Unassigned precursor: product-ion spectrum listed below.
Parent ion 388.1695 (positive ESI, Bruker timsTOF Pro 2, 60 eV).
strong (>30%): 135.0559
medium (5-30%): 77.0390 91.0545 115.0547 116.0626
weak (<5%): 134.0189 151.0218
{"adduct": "[M+H]+", "formula": "C20H25N3O3S", "smiles": "C1(NC(=O)c2cc(C3CC3)n(C(C)(C)C)n2)CCS(=O)(=O)c2ccccc21"}
